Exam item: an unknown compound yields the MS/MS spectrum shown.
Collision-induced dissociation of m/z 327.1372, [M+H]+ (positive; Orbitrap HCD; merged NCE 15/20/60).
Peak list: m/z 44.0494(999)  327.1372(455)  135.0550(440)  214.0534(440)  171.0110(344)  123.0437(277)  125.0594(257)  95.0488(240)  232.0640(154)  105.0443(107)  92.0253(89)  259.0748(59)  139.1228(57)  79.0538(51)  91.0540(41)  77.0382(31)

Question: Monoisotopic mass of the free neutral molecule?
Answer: 326.1300
Question: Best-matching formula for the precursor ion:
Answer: C15H23N2O4S+
Question: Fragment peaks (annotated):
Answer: 259.0748 C10H15N2O4S+, 214.0534 C9H12NO3S+, 171.0110 C7H7O3S+, 139.1228 C8H15N2+, 95.0488 C6H7O+, 92.0253 C6H4O+, 79.0538 C6H7+, 44.0494 C2H6N+
Question: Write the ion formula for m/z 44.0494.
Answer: C2H6N+
Question: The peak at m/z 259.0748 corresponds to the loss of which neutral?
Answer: C5H8
Question: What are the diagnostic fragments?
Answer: 77.0382 = phenyl
Question: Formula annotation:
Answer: C15H22N2O4S
Question: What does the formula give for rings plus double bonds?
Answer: 6
Question: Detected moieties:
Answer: amide, methoxy, sulfonamide, benzene ring
Question: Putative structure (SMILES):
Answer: COc1ccc(S(=O)(=O)N(C)CC(=O)NC2CCCC2)cc1
